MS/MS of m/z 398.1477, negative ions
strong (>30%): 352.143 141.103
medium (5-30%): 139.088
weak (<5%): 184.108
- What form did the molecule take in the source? [M+HCOO]-
- Mass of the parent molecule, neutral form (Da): 353.1506
- Possible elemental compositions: C17H24ClN3O3 (-3.2 ppm), C10H24ClN9OS (-5.1 ppm), C17H23NO7 (+5.8 ppm), C11H24FN7OS2 (+7.7 ppm); 50 CHNOPSFCl formulas within 10 ppm
- Provide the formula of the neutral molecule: C17H24ClN3O3
- Main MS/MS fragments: 352.143 C17H23ClN3O3-, 141.103 C7H13N2O-, 139.088 C7H11N2O-
- Compound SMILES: COC(CNC(=O)N1CCCC(NC(C)=O)C1)c1ccc(Cl)cc1
- What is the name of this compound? N-[2-(4-chlorophenyl)-2-methoxyethyl]-3-acetamidopiperidine-1-carboxamide
- Instrument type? Bruker timsTOF Pro 2
- Collision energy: stepped 20/40/60 eV
- CCS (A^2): 192.7
